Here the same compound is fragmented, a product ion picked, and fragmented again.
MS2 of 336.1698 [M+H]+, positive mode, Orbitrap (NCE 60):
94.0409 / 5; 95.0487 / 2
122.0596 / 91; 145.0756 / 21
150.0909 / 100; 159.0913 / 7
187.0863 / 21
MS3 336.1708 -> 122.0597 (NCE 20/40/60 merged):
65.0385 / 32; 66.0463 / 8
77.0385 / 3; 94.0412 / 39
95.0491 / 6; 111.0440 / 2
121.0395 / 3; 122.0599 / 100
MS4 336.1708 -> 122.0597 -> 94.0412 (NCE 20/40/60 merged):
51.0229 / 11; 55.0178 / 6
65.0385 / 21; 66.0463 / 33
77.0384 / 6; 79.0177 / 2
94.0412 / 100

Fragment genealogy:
C20H22N3O2+ -(C13H14N2O)-> C7H8NO+ -(CH2N)-> C6H6O+
Formula	C20H21N3O2
Smiles	c1cc(OCC)ccc1N1CC(c2nc3ccc(C)cc3[nH]2)CC1=O
